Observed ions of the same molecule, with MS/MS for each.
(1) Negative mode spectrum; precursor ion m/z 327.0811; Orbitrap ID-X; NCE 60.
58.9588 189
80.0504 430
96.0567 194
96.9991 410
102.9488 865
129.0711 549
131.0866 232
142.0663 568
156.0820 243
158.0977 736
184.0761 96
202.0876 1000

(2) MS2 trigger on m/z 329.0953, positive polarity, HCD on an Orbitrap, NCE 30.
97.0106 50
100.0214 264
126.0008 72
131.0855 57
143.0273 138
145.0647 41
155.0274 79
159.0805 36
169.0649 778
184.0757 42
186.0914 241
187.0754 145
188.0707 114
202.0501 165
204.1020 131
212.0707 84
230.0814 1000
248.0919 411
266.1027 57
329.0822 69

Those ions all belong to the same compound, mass 328.0884 from 327.0811 as [M-H]-; 328.0880 from 329.0953 as [M+H]+.
1. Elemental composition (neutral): C17H16N2O3S
2. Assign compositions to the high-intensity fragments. from the [M+H]+ precursor, 230.0814 C13H12NO3+; 202.0501 C11H8NO3+; 186.0914 C12H12NO+; 169.0649 C12H9O+; 100.0214 C4H6NS+
3. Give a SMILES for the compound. c1cccc2c1C1(CCN(C(=O)Nc3cccs3)CC1)OC2=O
